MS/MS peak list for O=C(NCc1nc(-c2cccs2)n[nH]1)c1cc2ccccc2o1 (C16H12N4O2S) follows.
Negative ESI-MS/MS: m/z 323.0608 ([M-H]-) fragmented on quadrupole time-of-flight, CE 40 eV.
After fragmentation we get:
117.034 100
150.013 92
160.040 7
177.023 26
180.024 19
205.019 31
CCS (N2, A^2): 182.5
